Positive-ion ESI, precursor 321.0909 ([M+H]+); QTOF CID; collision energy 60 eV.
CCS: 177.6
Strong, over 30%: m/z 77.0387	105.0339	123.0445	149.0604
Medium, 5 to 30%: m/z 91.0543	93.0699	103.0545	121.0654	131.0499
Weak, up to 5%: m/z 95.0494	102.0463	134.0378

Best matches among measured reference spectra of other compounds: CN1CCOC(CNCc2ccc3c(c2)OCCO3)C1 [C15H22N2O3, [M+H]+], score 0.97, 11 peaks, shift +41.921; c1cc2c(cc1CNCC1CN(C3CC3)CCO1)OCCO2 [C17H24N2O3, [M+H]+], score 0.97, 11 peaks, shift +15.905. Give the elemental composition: C15H16N2O4S. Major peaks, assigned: 149.0604 C9H9O2+, 123.0445 C7H7O2+, 77.0387 C6H5+. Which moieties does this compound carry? sulfone; benzene ring; pyridine. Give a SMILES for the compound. c12cc(CNc3ccc(S(C)(=O)=O)nc3)ccc1OCCO2.
